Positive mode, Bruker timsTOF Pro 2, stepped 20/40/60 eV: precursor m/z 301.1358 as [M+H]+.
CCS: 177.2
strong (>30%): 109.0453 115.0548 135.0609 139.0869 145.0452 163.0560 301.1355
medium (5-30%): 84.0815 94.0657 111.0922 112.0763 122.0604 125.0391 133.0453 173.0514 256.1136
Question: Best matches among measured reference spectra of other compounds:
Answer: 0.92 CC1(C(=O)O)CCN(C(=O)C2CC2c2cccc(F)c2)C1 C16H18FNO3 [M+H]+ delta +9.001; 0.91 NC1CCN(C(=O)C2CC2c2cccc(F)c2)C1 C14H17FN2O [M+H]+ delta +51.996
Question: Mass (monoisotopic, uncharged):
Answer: 300.1274
Question: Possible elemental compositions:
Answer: C17H20N2OS (-3.7 ppm), C17H17FN2O2 (+3.7 ppm), C7H15F3N8O2 (+5.1 ppm), C20H16N2O (+7.5 ppm), C22H17F (-9.7 ppm); 39 CHNOPSFCl formulas within 10 ppm
Question: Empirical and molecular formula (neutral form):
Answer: C17H17FN2O2
Question: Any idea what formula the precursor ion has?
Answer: C17H18FN2O2+
Question: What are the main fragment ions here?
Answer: 163.0560 C10H8FO+; 145.0452 C10H6F+; 139.0869 C7H11N2O+; 135.0609 C9H8F+; 115.0548 C9H7+
Question: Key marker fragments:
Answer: 109.0453 = fluorobenzyl
Question: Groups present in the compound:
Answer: amide; benzene ring; aryl fluoride
Question: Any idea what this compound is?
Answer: 2-(4-fluorophenyl)-N-(4,5,6,7-tetrahydro-1,2-benzoxazol-3-yl)cyclopropane-1-carboxamide
Question: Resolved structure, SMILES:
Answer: O=C(Nc1noc2c1CCCC2)C1CC1c1ccc(F)cc1
